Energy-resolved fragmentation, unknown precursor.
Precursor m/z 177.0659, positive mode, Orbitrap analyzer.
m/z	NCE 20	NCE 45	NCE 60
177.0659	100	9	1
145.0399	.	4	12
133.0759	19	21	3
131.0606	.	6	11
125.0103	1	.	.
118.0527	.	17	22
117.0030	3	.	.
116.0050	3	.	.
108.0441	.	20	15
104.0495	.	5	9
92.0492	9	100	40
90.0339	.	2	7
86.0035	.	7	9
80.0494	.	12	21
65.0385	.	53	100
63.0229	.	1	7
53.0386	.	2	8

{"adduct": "[M+H]+", "fragments": "145.0399 C8H5N2O+; 133.0759 C8H9N2+; 131.0606 C8H7N2+; 118.0527 C7H6N2+", "formula": "C9H8N2O2", "smiles": "Cc1[nH]nc2ccc(C(=O)O)cc12"}
